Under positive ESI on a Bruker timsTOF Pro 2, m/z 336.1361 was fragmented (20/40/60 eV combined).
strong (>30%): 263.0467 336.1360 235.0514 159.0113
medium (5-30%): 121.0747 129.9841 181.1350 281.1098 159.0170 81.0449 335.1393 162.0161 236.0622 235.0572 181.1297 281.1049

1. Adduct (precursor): [M+Na]+
2. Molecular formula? C14H23N3O3S
3. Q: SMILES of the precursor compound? CCc1cccc(NC(=O)CNS(=O)(=O)N(CC)CC)c1
4. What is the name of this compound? 2-[(diethylsulfamoyl)amino]-N-(3-ethylphenyl)acetamide
